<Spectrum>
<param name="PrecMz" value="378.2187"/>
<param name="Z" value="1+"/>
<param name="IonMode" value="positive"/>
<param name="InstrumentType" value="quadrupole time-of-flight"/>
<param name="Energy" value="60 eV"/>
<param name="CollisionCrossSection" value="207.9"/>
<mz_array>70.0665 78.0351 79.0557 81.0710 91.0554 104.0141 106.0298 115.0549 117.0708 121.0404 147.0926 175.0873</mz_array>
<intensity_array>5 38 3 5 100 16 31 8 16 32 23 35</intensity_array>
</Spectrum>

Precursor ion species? [M+H]+
What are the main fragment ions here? 175.0873 C10H11N2O+, 91.0554 C7H7+, 78.0351 C5H4N+
What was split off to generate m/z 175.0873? C13H17NO
Hallmark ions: 91.0554 = benzyl/tropylium, 70.0665 = pyrrolinium (proline/pyrrolidine immonium)
Neutral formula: C23H27N3O2
Molecular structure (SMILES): O=C(NC1CCC(c2ccccc2)CC1)c1cccc(C(=O)N2CCCC2)n1
